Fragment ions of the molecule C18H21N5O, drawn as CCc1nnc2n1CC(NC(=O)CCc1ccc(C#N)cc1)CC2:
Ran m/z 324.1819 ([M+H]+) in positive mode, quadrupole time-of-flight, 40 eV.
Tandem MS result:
68.050 3
70.065 2
78.034 3
83.061 3
95.061 5
98.072 5
103.055 3
111.080 4
112.087 2
116.050 3
122.072 2
124.088 10
130.066 18
135.080 2
138.103 6
148.088 3
150.103 100
167.129 11
168.114 21
324.182 10
